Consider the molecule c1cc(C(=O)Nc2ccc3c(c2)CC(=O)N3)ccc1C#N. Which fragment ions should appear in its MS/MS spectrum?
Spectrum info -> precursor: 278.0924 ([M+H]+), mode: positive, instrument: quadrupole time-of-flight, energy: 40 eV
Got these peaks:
strong (>30%): 102.0339 [C7H4N+] 130.0291 [C8H4NO+]
medium (5-30%): 132.0454 [C8H6NO+] 147.0553 [C8H7N2O+]
weak (<5%): 75.0231 [C6H3+] 104.0502 [C7H6N+] 122.0602 [C7H8NO+] 148.0647 [C8H8N2O+]
